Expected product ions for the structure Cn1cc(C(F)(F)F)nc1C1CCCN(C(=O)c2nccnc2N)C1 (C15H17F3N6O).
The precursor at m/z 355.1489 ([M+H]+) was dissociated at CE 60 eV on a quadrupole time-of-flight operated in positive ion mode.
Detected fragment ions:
94.0403=50 [C4H4N3+]
157.0571=5 [C7H7F2N2+]
163.0485=40 [C6H6F3N2+]
177.0634=10 [C7H8F3N2+]
185.0890=14 [C9H11F2N2+]
205.0955=100 [C9H12F3N2+]
212.0937=4
217.0765=3
217.0953=3 [C10H12F3N2+]
230.0837=6
234.1220=4 [C10H15F3N3+]
244.1002=3
CCS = 171.1
